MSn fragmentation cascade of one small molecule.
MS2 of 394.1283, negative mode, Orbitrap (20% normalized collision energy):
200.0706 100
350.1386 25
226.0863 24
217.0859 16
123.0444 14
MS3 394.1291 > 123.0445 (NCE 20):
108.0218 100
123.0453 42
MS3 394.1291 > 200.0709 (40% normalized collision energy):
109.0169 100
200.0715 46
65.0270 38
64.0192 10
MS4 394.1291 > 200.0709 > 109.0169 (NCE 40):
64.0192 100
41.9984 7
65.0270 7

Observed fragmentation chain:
C22H20NO6- -(C10H10O4)-> C12H10NO2- -(C7H7)-> C5H3NO2-
1. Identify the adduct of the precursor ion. [M-H]-
2. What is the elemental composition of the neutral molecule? C22H21NO6
3. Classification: Organic acids and derivatives > Carboxylic acids and derivatives
4. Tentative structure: COc1ccc2c(C)c(CCC(=O)NC(C(=O)O)c3ccccc3)c(=O)oc2c1
5. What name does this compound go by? 2-[3-(7-METHOXY-4-METHYL-2-OXO-2H-CHROMEN-3-YL)PROPANAMIDO]-2-PHENYLACETIC ACID
